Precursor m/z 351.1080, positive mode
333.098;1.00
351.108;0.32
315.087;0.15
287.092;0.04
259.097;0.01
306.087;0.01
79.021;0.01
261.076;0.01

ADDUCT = [M+H]+
FORMULA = C18H14N4O4
FRAGMENTS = 333.098 C18H13N4O3+, 315.087 C18H11N4O2+, 287.092 C17H11N4O+
CLASS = Benzenoids > Benzene and substituted derivatives > Benzoic acids and derivatives
SMILES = O=C(O)c1cccc(Nc2nccc(Nc3ccccc3C(=O)O)n2)c1
NAME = Bisanilinopyrimidine, 3q
INSTRUMENT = Orbitrap ID-X
COLLISION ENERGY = NCE 30%
